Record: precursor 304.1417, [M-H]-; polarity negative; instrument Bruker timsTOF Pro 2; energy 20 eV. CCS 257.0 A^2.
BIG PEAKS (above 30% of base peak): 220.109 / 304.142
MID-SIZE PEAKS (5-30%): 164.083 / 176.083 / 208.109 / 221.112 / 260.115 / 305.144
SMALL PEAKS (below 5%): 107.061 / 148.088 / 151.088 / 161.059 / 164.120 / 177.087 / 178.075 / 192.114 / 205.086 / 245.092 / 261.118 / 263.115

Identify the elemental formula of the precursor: C14H18N5O3-. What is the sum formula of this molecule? C14H19N5O3. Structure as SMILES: Cc1noc(CN(C)C(=O)c2n[nH]c3c2CC(C)OC3C)n1.
